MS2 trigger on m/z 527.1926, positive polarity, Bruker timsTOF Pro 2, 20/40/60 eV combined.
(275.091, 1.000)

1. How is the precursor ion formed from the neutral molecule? [2M+Na]+
2. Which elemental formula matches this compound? C14H12N4O
3. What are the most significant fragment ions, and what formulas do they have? 275.091 C14H12N4NaO+
